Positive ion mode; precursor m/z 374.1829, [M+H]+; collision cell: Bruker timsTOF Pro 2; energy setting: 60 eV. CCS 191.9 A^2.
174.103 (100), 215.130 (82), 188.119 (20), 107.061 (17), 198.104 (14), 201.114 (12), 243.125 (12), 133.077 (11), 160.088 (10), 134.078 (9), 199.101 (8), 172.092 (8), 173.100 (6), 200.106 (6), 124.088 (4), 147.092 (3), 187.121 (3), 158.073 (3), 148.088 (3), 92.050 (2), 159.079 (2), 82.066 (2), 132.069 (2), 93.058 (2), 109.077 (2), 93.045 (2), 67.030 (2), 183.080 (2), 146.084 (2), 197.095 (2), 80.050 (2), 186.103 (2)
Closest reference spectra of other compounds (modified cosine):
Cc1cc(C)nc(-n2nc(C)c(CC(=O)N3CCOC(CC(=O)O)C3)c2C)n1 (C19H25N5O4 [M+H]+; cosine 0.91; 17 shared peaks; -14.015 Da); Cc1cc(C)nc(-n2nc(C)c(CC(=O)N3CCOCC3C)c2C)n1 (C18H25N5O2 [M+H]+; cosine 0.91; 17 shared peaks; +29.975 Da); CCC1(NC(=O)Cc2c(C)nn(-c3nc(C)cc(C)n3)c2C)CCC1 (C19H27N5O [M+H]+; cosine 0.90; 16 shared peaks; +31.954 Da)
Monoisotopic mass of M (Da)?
373.1750
Formula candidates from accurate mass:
C18H23N5O4 (+1.7 ppm), C16H20FN9O (-5.0 ppm), C18H23F4N3O (-5.6 ppm), C11H28FN7O2S2 (+7.0 ppm), C15H24F5N3O2 (-8.7 ppm); 65 CHNOPSFCl formulas within 10 ppm
Elemental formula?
C18H23N5O4
Can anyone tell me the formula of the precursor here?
C18H24N5O4+
Annotated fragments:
243.125 C13H15N4O+; 215.130 C12H15N4+; 201.114 C11H13N4+; 199.101 C11H11N4+; 198.104 C12H12N3+; 174.103 C10H12N3+; 160.088 C9H10N3+; 107.061 C6H7N2+
Translate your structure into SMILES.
Cc1cc(C)nc(-n2nc(C)c(CC(=O)N3CCOC(C(=O)O)C3)c2C)n1
